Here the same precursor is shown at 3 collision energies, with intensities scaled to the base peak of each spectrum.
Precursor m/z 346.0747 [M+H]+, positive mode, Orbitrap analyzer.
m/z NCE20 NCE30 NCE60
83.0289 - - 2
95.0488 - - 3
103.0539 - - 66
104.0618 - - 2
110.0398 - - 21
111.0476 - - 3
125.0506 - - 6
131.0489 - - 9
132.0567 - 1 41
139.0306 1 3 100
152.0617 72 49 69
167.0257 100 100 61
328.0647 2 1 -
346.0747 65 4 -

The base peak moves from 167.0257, C9H8ClO+, at the lowest energy to 139.0306, C8H8Cl+, at the highest.
{"formula": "C17H13ClFN3O2", "smiles": "c1(F)ccc2[nH]nc(NC(=O)C3CCOc4ccc(Cl)cc43)c2c1"}
